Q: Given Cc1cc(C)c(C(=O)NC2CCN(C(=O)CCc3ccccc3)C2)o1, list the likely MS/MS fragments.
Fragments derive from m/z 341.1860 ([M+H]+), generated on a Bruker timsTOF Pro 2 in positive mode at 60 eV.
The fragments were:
67.0550:2 70.0660:2 77.0393:6 79.0549:4 91.0549:12 103.0549:4 105.0704:20 123.0444:100
